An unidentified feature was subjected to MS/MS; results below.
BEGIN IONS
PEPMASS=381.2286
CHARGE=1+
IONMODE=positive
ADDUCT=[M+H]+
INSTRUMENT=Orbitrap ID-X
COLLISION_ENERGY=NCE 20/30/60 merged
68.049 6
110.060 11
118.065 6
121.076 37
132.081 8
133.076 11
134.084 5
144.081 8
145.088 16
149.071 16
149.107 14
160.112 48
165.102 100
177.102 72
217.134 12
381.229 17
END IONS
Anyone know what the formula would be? C22H28N4O2. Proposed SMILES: CN(C)c1ccc(C2(C(=O)NCc3cccnc3N3CCOCC3)CC2)cc1.
